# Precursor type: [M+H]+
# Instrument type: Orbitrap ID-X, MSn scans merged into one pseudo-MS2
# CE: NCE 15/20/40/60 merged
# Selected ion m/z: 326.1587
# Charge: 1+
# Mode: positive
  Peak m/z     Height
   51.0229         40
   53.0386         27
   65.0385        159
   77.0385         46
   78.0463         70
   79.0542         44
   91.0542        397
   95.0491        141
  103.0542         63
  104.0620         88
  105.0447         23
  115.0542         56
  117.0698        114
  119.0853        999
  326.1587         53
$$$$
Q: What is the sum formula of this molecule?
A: C15H18F3N5
Q: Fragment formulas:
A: 119.0853 C9H11+, 117.0698 C9H9+, 91.0542 C7H7+
Q: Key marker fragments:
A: 91.0542 = benzyl/tropylium, 77.0385 = phenyl
Q: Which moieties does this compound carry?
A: secondary amine; benzene ring; pyrrolidine; trifluoromethyl
Q: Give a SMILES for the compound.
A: Cc1cccc(C)c1Cn1nnc(C2(C(F)(F)F)CCCN2)n1
